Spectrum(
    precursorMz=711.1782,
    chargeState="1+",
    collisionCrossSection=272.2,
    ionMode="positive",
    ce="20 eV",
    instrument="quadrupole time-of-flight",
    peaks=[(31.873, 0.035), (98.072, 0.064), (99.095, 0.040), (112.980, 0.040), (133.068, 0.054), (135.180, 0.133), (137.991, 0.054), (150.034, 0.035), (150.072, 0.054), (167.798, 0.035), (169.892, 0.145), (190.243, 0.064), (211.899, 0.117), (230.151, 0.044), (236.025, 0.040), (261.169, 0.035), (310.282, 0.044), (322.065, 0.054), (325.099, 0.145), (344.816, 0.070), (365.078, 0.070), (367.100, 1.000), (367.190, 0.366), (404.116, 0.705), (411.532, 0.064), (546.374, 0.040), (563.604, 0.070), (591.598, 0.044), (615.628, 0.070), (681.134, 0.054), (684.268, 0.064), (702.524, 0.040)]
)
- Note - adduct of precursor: [2M+Na]+
- Monoisotopic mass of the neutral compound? 344.0943
- What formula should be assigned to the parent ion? C32H32N8NaO6S2+
- What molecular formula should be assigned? C16H16N4O3S
- In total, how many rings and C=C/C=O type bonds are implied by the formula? 11
- Which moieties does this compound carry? methoxy; sulfonamide; benzene ring; pyridine; pyrazole
- Tentative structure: COc1ccc(S(=O)(=O)Nc2cccnc2-n2cccn2)c(C)c1
